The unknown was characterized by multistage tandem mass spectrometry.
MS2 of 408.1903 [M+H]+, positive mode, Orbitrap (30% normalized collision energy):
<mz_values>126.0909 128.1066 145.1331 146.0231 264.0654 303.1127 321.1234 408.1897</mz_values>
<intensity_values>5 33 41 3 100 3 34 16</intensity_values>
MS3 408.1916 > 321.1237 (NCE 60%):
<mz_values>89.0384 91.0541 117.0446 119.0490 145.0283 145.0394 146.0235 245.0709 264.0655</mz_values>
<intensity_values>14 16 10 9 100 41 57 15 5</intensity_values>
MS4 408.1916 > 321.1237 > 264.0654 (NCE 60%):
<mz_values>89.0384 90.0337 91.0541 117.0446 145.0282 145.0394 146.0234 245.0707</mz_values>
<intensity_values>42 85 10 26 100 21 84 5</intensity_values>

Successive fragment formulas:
C23H26N3O4+ -(C4H9NO)-> C19H17N2O3+ -(C3H7N)-> C16H10NO3+
{"formula": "C23H25N3O4", "smiles": "C(=O)(Nc1ccccc1C(=O)NCCCN1CCOCC1)c1cc2ccccc2o1"}
